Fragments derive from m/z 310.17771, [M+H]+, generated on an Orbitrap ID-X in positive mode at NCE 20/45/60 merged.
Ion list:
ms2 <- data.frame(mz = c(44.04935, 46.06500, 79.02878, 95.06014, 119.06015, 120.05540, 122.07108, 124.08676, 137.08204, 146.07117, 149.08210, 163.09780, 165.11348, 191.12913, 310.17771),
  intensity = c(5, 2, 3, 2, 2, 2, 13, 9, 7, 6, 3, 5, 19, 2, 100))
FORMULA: C16H19N7
SMILES: CN(C)c1ccc(N2CCN(c3cnccc3C#N)CC2)nn1
